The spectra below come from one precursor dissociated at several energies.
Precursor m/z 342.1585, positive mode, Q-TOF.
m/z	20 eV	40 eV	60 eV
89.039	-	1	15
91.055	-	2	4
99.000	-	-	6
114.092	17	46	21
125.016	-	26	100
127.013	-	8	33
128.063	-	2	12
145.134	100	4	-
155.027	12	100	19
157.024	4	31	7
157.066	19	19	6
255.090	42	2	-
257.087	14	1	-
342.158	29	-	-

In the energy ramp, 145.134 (C7H17N2O+) starts as the base peak and 125.016 (C7H6Cl+) ends as it.
Q: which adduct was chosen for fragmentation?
[M+H]+
Empirical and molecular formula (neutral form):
C16H24ClN3O3
Structure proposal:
c1(CNC(=O)N(C)CCN2CCOCC2)ccc(Cl)cc1OC
